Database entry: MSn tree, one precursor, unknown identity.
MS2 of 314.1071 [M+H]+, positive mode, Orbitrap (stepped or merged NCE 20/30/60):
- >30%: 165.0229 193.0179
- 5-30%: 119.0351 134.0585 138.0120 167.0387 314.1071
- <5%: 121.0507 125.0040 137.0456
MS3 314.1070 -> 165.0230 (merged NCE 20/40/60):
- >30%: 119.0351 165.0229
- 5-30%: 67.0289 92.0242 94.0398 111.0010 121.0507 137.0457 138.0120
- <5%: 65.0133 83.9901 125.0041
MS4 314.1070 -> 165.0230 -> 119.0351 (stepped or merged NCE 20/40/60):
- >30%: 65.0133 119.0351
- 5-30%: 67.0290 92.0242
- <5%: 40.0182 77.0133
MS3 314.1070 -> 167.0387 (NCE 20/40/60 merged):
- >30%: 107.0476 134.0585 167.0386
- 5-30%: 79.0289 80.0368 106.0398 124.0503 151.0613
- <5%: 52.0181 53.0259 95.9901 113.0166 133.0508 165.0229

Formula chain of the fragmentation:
C15H16N5OS+ -(C9H11NO)-> C6H5N4S+ -(CH2S)-> C5H3N4+
C15H16N5OS+ -(C9H9NO)-> C6H7N4S+
formula	C15H15N5OS
smiles	N(C(=O)CSc1ncnc2nc[nH]c12)c1c(C)cccc1C
